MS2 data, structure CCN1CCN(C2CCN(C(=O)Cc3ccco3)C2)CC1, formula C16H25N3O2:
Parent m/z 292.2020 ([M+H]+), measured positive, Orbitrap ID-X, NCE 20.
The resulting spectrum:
m/e:
70.0649 115.1227 178.0861 184.1806 292.2017
Int.:
8 7 16 5 100
ann:
[C4H8N+] [C6H15N2+] [C10H12NO2+] [C10H22N3+] [C16H26N3O2+]
